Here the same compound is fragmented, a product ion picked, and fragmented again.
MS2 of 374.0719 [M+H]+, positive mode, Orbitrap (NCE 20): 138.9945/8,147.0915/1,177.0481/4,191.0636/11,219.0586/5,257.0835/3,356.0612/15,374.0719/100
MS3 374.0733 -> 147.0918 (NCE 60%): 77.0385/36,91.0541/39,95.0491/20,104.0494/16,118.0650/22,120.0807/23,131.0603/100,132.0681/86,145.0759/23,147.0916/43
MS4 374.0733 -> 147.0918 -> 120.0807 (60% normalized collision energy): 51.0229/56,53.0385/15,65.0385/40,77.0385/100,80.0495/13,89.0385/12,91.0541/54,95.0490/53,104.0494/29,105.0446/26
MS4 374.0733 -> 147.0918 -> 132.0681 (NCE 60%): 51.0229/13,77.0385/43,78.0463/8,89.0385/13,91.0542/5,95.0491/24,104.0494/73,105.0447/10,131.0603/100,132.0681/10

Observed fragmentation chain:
C18H17ClN3O2S+ -(C9H6ClNO2S)-> C9H11N2+ -(CHN)-> C8H10N+
C18H17ClN3O2S+ -(C9H6ClNO2S)-> C9H11N2+ -(CH3)-> C8H8N2+
{"formula": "C18H16ClN3O2S", "smiles": "N(N=C1SCC(=O)N1c1cc(C)ccc1C)C(=O)c1ccccc1Cl"}
